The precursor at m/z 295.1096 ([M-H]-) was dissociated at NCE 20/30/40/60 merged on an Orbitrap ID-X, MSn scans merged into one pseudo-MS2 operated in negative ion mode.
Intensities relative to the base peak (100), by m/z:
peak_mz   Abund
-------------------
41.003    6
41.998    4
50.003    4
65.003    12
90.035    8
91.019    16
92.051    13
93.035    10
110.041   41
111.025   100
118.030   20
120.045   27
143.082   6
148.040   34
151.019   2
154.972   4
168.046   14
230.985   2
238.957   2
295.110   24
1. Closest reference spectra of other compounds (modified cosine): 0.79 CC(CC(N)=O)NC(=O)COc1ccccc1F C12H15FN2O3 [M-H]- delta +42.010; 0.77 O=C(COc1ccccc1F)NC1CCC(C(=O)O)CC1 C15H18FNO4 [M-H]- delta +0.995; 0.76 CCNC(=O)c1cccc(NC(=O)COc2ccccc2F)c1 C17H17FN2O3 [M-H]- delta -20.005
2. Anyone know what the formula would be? C14H17FN2O4
3. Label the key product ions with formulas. 148.040 C8H6NO2-, 120.045 C7H6NO-, 111.025 C6H4FO-
4. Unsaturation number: 7
5. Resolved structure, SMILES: NC(=O)C1(O)CCN(C(=O)COc2ccccc2F)CC1
6. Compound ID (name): 1-[2-(2-fluorophenoxy)acetyl]-4-hydroxypiperidine-4-carboxamide
